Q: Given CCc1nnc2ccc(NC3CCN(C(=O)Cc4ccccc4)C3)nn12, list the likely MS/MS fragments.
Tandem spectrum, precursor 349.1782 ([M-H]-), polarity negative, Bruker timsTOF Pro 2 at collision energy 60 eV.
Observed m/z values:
78.022 <5%>
91.029 <3%> = C5H3N2-
104.037 <2%>
117.034 <3%> = C8H5O-
120.055 <9%>
122.073 <3%>
132.041 <5%>
132.045 <21%> = C8H6NO-
134.071 <3%>
135.068 <2%> = C6H7N4-
145.051 <4%> = C7H5N4-
147.068 <100%> = C7H7N4-
162.078 <40%> = C7H8N5-
188.094 <7%> = C9H10N5-
231.138 <2%> = C11H15N6-
Collision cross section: 187.9
